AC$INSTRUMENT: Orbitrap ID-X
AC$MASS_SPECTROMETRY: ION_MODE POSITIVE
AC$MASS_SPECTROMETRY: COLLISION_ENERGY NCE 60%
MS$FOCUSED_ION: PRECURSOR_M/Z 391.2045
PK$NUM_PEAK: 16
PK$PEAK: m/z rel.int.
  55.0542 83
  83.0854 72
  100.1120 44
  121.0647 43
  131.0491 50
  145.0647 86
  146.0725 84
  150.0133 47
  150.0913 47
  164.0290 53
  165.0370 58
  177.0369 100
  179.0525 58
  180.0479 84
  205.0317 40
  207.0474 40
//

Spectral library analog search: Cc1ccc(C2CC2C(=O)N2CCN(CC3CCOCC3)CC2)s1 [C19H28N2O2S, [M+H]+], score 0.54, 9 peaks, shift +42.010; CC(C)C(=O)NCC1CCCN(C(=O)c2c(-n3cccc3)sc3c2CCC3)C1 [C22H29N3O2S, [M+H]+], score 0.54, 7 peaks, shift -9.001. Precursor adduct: [M+H]+. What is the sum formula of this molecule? C21H30N2O3S. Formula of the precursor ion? C21H31N2O3S+. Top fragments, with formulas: 177.0369 C10H9OS+, 146.0725 C10H10O+, 145.0647 C10H9O+. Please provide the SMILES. COc1ccccc1C1C(C(=O)NC(C)C)SCC(=O)N1C1CCCCC1.
